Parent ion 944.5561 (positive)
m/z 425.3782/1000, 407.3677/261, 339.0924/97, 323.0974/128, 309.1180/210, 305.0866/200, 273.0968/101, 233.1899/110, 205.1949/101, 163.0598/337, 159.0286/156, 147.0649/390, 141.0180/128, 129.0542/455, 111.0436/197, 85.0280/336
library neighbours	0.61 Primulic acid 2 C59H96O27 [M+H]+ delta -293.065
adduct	[M+NH4]+
formula	C48H78O17
fragments	425.3782 C30H49O+; 147.0649 C6H11O4+; 129.0542 C6H9O3+
np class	Terpenoids / Triterpenoids
smiles	CC1OC(OC2C(OC3C(OC4CCC5(C)C(CCC6(C)C5CC=C5C7CC(C)(C)CC(O)C7(C)CCC56C)C4(C)C)OC(C(=O)O)C(O)C3O)OC(CO)C(O)C2O)C(O)C(O)C1O
reported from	Pueraria montana, Abrus precatorius
instrument	Orbitrap ID-X
collision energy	20% (normalized)
